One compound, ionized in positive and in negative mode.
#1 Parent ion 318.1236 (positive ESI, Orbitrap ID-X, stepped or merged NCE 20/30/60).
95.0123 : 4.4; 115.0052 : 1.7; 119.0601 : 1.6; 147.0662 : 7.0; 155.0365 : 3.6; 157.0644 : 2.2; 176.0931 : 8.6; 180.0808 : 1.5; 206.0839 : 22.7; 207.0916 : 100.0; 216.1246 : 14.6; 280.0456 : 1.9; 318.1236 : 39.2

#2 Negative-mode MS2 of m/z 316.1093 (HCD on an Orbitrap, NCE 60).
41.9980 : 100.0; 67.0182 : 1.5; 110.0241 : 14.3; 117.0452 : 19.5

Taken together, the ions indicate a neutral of 317.1163 from 318.1236 as [M+H]+; 317.1166 from 316.1093 as [M-H]-.
- Formula: C19H15N3O2
- Assign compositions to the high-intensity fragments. from the [M+H]+ precursor, 207.0916 C14H11N2+; 206.0839 C14H10N2+; 95.0123 C5H3O2+
- Structural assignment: O=C(NC(c1ccccc1)c1nc2ccccc2[nH]1)c1ccco1
